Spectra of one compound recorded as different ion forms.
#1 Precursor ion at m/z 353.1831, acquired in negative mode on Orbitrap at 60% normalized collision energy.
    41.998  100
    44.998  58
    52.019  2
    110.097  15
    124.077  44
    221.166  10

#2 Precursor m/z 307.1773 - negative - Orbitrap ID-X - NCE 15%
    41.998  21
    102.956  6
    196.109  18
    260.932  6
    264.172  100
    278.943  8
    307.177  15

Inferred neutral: 308.1849 from 353.1831 as [M+HCOO]-, 308.1846 from 307.1773 as [M-H]-
{"formula": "C15H24N4O3", "fragments": "from the [M+HCOO]- precursor, 124.077 C7H10NO-, 41.998 CNO-", "smiles": "CC(C)(C)n1cc(CNC(=O)NCC2CCC2)c(=O)[nH]c1=O"}
